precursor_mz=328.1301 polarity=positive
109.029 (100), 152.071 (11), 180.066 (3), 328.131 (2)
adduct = [M+H]+
formula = C17H17N3O4
smiles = c1cc(OC)cc(-c2noc(C(C)NC(=O)c3ccoc3C)n2)c1
instrument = Bruker timsTOF Pro 2
collision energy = 20 eV
ccs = 178.3
